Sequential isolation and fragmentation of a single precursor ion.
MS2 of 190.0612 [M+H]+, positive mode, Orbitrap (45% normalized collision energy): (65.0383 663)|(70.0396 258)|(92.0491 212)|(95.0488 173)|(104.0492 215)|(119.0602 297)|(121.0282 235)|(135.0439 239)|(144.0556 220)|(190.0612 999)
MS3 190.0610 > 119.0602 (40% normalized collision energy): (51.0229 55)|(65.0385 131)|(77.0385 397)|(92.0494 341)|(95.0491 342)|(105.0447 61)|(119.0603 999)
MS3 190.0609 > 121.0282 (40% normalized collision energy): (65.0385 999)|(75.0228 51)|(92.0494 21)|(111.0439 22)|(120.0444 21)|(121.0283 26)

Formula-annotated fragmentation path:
C9H8N3O2+ -(C2H3N3)-> C7H5O2+
- Provide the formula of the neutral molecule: C9H7N3O2
- Structure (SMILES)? O=C(O)c1cccc(-n2cncn2)c1
